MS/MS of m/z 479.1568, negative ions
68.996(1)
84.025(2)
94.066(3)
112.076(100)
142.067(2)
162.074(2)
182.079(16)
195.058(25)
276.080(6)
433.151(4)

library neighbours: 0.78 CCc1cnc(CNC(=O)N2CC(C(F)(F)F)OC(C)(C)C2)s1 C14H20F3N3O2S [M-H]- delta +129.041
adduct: [M+HCOO]-
candidate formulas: C20H26ClF3N2O3 (+0.4 ppm), C13H25F3N6O5S (+6.2 ppm), C20H23F5N2O3 (-9.9 ppm); 204 CHNOPSFCl formulas within 10 ppm
formula: C20H26ClF3N2O3
precursor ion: C21H27ClF3N2O5-
fragments: 433.151 C20H25ClF3N2O3-, 276.080 C15H15ClNO2-, 182.079 C7H11F3NO-, 112.076 C6H10NO-
smiles: Clc1cccc(C2(CNC(=O)N3CC(C(F)(F)F)OC(C)(C)C3)CCOCC2)c1
instrument: Bruker timsTOF Pro 2
collision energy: 40 eV
ccs: 205.5
